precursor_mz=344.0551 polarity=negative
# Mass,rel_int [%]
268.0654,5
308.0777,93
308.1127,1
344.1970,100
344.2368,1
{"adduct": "[M+Cl]-", "formula": "C13H13F2N5S", "fragments": "308.0777 C13H12F2N5S-, 268.0654 C13H10N5S-", "instrument": "Orbitrap ID-X", "collision_energy": "NCE 20"}
